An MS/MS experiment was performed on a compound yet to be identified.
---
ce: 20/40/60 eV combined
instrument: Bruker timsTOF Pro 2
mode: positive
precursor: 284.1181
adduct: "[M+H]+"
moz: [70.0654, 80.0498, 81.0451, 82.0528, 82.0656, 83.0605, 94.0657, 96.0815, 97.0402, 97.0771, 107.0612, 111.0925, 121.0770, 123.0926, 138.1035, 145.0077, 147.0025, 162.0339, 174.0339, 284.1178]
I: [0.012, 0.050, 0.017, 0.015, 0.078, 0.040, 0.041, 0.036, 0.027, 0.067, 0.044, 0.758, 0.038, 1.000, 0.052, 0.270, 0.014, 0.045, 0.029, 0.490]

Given [M+H]+, one obtains M = 284.1181 - 1.0073 = 283.1108 Da.
Formula: C11H17N5O2S, +1.9 ppm, RDBE 6 (one of 20 candidates at 10 ppm).
Assign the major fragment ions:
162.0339 C4H8N3O2S+, loss of C7H10N2
145.0077 C4H5N2O2S+, loss of C7H13N3
138.1035 C7H12N3+, loss of C4H6N2O2S
123.0926 C7H11N2+, loss of C4H7N3O2S
111.0925 C6H11N2+, loss of C5H7N3O2S
97.0771 C5H9N2+, loss of C6H9N3O2S
80.0498 C5H6N+, loss of C6H12N4O2S
Best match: Cc1nn(C)c(C)c1CNS(=O)(=O)c1cnn(C)c1 [C11H17N5O2S]
